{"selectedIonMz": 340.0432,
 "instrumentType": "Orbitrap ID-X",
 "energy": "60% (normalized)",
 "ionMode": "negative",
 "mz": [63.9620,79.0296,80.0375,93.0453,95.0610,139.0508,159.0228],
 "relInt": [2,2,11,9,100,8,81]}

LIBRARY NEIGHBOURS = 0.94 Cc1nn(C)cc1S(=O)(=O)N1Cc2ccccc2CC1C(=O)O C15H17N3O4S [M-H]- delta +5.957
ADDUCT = [M-H]-
NEUTRAL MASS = 341.0504
FORMULA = C13H15N3O4S2
PRECURSOR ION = C13H14N3O4S2-
FRAGMENTS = 159.0228 C5H7N2O2S-; 95.0610 C5H7N2-; 93.0453 C5H5N2-; 80.0375 C4H4N2-
SMILES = Cc1c(S(=O)(=O)N2CCc3sccc3C2C(=O)O)cnn1C
